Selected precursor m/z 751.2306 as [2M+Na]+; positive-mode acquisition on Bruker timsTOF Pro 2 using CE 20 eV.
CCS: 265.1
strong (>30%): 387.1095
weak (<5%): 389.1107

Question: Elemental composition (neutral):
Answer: C16H20N4O4S
Question: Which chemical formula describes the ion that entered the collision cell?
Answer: C32H40N8NaO8S2+
